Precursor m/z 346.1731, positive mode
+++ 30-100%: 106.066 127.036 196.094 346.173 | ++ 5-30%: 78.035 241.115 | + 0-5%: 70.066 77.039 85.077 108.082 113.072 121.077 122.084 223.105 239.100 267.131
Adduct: [M+H]+
Assigned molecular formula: C19H21F2N3O
Exercise: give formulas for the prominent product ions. 196.094 C11H12F2N+; 127.036 C7H5F2+; 106.066 C7H8N+
Identified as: 1-[(2,4-difluorophenyl)methyl]-3-{[1-(pyridin-2-yl)ethyl]amino}piperidin-2-one
Predicted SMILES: c1cccnc1C(C)NC1CCCN(Cc2ccc(F)cc2F)C1=O
Instrument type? Bruker timsTOF Pro 2
Which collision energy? 20/40/60 eV combined
CCS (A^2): 178.9
